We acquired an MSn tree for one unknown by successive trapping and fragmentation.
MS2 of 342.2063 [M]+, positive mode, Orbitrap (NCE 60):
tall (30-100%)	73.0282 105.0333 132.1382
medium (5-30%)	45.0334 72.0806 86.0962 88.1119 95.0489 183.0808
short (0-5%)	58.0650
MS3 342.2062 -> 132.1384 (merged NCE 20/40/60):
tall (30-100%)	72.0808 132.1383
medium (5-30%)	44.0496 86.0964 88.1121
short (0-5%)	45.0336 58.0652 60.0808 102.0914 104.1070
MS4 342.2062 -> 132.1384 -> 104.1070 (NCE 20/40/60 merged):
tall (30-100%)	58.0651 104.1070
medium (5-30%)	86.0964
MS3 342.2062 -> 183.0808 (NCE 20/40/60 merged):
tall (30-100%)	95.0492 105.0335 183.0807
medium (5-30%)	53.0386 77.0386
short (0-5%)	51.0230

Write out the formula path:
C21H28NO3+ -(C14H10O2)-> C7H18NO+ -(C2H4)-> C5H14NO+
C21H28NO3+ -(C8H17NO2)-> C13H11O+
formula	C21H28NO3+
smiles	CC[N+](C)(CC)CCOC(=O)C(O)(c1ccccc1)c1ccccc1
name	Methylbenactyzium
